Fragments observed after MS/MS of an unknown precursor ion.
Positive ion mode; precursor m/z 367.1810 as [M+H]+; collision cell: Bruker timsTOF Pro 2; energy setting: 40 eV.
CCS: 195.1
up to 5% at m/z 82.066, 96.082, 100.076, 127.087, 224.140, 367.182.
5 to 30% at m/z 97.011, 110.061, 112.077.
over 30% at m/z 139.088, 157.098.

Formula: C17H26N4O3S
Smiles: NC(=O)C1(O)CCCN(CC(=O)N2CCN(Cc3cccs3)CC2)C1
